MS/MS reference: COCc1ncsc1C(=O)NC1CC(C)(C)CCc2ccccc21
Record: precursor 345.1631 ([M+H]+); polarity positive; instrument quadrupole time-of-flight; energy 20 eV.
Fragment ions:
Abundant [above 30% of base peak]: m/z 117.070; 141.012; 173.038; 173.133
Less abundant [5-30%]: m/z 131.086; 156.012; 345.163
Low abundance [below 5%]: m/z 175.035; 313.137
CCS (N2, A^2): 184.6
